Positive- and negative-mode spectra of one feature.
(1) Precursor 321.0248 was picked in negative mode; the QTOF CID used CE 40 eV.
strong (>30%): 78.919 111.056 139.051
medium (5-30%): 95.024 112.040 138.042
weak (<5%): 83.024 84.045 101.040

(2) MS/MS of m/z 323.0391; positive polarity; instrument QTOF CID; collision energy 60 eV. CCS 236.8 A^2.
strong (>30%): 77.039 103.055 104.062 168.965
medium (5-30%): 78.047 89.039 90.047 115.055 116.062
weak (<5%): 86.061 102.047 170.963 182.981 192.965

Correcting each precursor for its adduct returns 322.0321 from 321.0248 as [M-H]-; 322.0318 from 323.0391 as [M+H]+.
- So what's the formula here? C14H15BrN2O2
- What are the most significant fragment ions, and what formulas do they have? from the [M+H]+ precursor, 168.965 C7H6Br+, 104.062 C8H8+, 103.055 C8H7+, 90.047 C7H6+, 77.039 C6H5+
- Structure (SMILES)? CCc1oncc1NC(=O)CCc1ccccc1Br
- Identify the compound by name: 3-(2-bromophenyl)-N-(5-ethyl-1,2-oxazol-4-yl)propanamide
